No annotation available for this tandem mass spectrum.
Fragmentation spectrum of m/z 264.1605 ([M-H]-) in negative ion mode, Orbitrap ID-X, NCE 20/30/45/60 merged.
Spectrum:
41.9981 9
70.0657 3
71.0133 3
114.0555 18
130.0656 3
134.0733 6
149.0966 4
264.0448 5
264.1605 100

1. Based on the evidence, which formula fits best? C15H23NO3
2. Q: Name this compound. (1s,3s)-3-[2,2-dimethyl-3-(2-methylprop-1-en-1-yl)cyclopropaneamido]cyclobutane-1-carboxylic acid
3. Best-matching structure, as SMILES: CC(C)=CC1C(C(=O)NC2CC(C(=O)O)C2)C1(C)C
